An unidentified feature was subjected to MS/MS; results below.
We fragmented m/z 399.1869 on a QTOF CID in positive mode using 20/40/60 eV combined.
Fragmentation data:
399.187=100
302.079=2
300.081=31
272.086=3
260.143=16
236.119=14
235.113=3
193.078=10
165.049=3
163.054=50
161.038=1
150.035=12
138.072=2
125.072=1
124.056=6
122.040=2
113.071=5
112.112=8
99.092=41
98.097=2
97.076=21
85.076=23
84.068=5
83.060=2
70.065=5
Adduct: [M+H]+
Neutral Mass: 398.1788
Precursor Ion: C18H28FN4O3S+
Fragments: 300.081 C12H15FN3O3S+; 260.143 C11H22N3O2S+; 99.092 C5H11N2+; 97.076 C5H9N2+; 85.076 C4H9N2+
Formula: C18H27FN4O3S
Rdbe: 7
Groups: amide, tertiary amine, sulfonamide, benzene ring, piperazine, aryl fluoride
Smiles: O=C(CN1CCN(S(=O)(=O)N2CCCCCC2)CC1)Nc1ccc(F)cc1
